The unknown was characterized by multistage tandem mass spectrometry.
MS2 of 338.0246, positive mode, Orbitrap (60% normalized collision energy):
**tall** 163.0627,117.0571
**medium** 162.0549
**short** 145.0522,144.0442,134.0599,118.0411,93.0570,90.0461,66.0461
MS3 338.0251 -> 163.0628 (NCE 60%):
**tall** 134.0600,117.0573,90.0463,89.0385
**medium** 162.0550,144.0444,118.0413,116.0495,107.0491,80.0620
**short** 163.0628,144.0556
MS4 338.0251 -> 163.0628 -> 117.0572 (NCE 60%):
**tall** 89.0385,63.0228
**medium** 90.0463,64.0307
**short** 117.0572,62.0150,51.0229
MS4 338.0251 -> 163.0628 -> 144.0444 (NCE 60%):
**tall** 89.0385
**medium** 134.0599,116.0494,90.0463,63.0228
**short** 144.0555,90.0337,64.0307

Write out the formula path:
C15H13ClNO4S+ -(C6H4ClO2S)-> C9H9NO2+ -(CH2O2)-> C8H7N+
C15H13ClNO4S+ -(C6H4ClO2S)-> C9H9NO2+ -(H3O)-> C9H6NO+
adduct	[M+H]+
formula	C15H12ClNO4S
smiles	c1ccc(S(=O)(=O)N2CCc3cccc(C(=O)O)c32)c(Cl)c1
